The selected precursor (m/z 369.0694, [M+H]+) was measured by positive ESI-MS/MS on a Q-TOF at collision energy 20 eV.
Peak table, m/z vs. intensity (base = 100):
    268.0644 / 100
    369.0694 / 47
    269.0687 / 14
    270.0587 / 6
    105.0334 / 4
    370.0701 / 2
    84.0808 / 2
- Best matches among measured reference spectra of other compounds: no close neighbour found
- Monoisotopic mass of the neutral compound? 368.0613
- Formulas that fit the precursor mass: C18H15ClF2O4 (-1.5 ppm), C14H16N4O4S2 (+2.2 ppm), C19H14Cl2N4 (+7.0 ppm); 175 CHNOPSFCl formulas within 10 ppm
- Which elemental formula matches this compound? C14H16N4O4S2
- Give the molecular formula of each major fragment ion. 268.0644 C12H14NO4S+; 105.0334 C7H5O+
- Any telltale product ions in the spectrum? 105.0334 = benzoyl
- Groups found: amide, sulfonamide, benzene ring
- Propose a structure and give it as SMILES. c1cc(S(=O)(=O)NCC2CCCO2)ccc1C(=O)Nc1nncs1
- Title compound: 4-{[(oxolan-2-yl)methyl]sulfamoyl}-N-(1,3,4-thiadiazol-2-yl)benzamide
